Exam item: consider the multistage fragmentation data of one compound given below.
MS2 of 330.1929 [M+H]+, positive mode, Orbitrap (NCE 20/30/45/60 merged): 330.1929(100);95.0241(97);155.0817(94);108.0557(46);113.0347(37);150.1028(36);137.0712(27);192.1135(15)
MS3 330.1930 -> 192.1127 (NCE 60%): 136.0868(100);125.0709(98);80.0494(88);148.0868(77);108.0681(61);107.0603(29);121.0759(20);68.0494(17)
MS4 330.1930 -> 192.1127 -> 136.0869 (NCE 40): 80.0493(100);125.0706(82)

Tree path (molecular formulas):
C17H24N5O2+ -(C7H10N2O)-> C10H14N3O+ -(C3H4O)-> C7H10N3+
Proposed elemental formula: C17H23N5O2. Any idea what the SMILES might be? CC(C)n1ccc(C(=O)N(C)c2ccc(N3CCOCC3)nc2)n1.
